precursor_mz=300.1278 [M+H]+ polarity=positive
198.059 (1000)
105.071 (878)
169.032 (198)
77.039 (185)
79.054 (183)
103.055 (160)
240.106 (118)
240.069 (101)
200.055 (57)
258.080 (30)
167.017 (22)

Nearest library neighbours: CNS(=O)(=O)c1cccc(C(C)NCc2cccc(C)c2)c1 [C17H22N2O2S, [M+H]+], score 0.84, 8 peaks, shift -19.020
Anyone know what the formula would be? C14H21NO4S
Elucidated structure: CCc1ccccc1S(=O)(=O)N(CCC(=O)O)C(C)C
Which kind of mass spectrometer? Bruker timsTOF Pro 2
CE: 20/40/60 eV combined
CCS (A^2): 159.3
